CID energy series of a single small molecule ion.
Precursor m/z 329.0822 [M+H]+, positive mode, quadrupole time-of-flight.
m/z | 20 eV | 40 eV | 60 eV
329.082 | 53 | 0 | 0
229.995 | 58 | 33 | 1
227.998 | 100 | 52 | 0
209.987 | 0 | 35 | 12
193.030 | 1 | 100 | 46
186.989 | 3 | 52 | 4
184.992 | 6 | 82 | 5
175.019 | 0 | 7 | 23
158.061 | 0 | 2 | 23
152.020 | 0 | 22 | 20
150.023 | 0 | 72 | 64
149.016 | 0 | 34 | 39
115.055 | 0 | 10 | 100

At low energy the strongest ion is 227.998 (C10H8Cl2NO+), but at high energy 115.055 (C9H7+) outgrows it.
Which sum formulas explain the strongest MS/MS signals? 227.998 C10H8Cl2NO+; 209.987 C10H6Cl2N+; 184.992 C9H7Cl2+; 158.061 C10H8NO+; 150.023 C9H7Cl+; 149.016 C9H6Cl+; 115.055 C9H7+
Empirical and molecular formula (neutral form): C15H18Cl2N2O2
Write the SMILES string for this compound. O=C(NC1CCOCC1)N1CCc2c(Cl)cc(Cl)cc2C1
